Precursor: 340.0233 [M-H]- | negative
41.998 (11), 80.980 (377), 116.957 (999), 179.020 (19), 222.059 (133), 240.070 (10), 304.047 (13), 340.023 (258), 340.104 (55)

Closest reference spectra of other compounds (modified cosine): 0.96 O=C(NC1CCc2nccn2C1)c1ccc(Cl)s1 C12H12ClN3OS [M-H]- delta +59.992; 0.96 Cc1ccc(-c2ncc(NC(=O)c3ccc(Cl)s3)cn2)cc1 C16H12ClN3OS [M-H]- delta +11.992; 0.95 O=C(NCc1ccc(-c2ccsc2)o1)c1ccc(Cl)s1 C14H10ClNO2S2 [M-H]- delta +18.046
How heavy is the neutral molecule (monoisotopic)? 341.0311
Possible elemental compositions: C9H9F2N3O9 (-0.3 ppm), C15H16ClNO2S2 (-1.5 ppm), C12H14ClF2NO4S (+1.7 ppm); 58 CHNOPSFCl formulas within 5 ppm
What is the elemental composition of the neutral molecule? C15H16ClNO2S2
What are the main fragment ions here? 222.059 C11H12NO2S-; 116.957 C4H2ClS-; 80.980 C4HS-
Translate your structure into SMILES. O=C(NCC1(c2ccsc2)CCOCC1)c1ccc(Cl)s1
Instrument: Orbitrap ID-X
Which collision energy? NCE 20/30/60 merged
